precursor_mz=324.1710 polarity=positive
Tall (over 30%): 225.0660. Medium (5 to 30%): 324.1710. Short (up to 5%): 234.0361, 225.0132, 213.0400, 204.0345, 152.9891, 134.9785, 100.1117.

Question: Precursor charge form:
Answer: [M+H]+
Question: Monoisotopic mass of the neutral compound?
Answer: 323.1634
Question: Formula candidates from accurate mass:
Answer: C10H23FN7O2P (+0.7 ppm), C19H21N3O2 (+1.1 ppm), C13H27Cl2N5 (-1.9 ppm), C16H22FN3O3 (-2.5 ppm), C16H25ClF3N (+3.0 ppm); 15 CHNOPSFCl formulas within 5 ppm
Question: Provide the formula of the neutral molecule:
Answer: C19H21N3O2
Question: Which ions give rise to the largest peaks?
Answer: 225.0660 C13H9N2O2+, 100.1117 C6H14N+
Question: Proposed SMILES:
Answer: C(=O)(Nc1ccccc1C(=O)NC1CCCCC1)c1ccncc1
Question: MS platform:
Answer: Orbitrap ID-X
Question: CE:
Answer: 30% (normalized)
